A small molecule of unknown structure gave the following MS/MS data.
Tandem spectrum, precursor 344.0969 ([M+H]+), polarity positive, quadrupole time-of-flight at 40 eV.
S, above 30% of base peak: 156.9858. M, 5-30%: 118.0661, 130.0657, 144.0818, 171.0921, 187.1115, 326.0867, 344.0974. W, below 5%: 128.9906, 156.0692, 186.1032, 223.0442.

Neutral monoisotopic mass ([M+H]+): 344.0969 - 1.0073 = 343.0896 Da
Mass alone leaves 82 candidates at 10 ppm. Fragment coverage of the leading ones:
C14H16F2N3O3P -0.3 ppm, 100%
C15H16ClF2N3O2 -0.8 ppm, 100%
C13H12F3N5O3 +1.2 ppm, 100%
C16H14FN5OS -2.0 ppm, 100%
C18H15ClFN3O +2.5 ppm, 100%
Although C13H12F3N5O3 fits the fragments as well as C18H15ClFN3O does, the formula is C18H15ClFN3O (+2.5 ppm, RDBE 12).
Observed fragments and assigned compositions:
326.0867 C18H14ClFN3+, loss of water (H2O)
171.0921 C11H11N2+, loss of C7H5ClFNO
156.9858 C7H3ClFO+, loss of C11H13N3
128.9906 C6H3ClF+, loss of C12H13N3O
Each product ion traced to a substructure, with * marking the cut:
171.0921 *c1c(C)nn(-c2ccccc2)c1C
156.9858 *C(=O)c1ccc(Cl)cc1F
128.9906 *c1ccc(Cl)cc1F
Assigned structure Cc1nn(-c2ccccc2)c(C)c1NC(=O)c1ccc(Cl)cc1F; molecular formula C18H15ClFN3O.
